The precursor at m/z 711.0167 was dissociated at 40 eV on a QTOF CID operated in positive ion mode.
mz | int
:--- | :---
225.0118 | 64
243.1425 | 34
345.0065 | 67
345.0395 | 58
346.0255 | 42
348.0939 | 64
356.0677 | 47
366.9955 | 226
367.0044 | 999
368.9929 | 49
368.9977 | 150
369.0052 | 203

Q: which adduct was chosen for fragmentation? [2M+Na]+. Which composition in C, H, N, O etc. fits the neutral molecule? C15H9ClN4O2S. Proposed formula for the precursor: C30H18Cl2N8NaO4S2+. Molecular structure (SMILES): Cn1c(-c2nc(-c3ncsc3Cl)no2)cc2ccccc2c1=O. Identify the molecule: 3-[3-(5-chloro-1,3-thiazol-4-yl)-1,2,4-oxadiazol-5-yl]-2-methyl-1,2-dihydroisoquinolin-1-one.
